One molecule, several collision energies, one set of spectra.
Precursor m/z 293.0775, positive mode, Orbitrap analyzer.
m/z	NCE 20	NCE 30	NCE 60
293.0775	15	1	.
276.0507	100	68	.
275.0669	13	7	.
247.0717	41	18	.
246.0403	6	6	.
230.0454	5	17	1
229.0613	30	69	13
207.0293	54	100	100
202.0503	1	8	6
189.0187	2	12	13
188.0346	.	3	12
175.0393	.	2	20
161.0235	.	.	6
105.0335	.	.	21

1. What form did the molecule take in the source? [M+H]+
2. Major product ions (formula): 276.0507 C13H10NO6+, 275.0669 C13H11N2O5+, 247.0717 C12H11N2O4+, 230.0454 C12H8NO4+, 229.0613 C12H9N2O3+, 189.0187 C10H5O4+, 188.0346 C10H6NO3+, 175.0393 C10H7O3+
3. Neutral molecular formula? C13H12N2O6
4. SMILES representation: NC(CNC(=O)c1cc2ccc(O)cc2oc1=O)C(=O)O
5. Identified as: HADA
